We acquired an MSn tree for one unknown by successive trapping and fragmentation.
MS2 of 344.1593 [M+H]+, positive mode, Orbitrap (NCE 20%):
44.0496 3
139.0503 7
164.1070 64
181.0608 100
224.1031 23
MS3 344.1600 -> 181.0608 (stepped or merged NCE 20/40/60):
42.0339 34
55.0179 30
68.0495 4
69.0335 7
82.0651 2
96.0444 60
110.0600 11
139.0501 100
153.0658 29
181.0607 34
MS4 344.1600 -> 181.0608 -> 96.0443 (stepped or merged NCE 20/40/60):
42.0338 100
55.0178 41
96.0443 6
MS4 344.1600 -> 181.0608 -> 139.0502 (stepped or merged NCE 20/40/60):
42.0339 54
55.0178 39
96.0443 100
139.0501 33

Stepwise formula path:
C18H22N3O4+ -(C10H13NO)-> C8H9N2O3+ -(C3H3NO2)-> C5H6NO+
C18H22N3O4+ -(C10H13NO)-> C8H9N2O3+ -(C2H2O)-> C6H7N2O2+
Top-ranked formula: C18H21N3O4. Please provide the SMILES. Cc1[nH]c(=O)[nH]c(=O)c1CCC(=O)N1CCOCC1c1ccccc1. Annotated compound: 6-methyl-5-[3-oxo-3-(3-phenylmorpholin-4-yl)propyl]-1,2,3,4-tetrahydropyrimidine-2,4-dione.
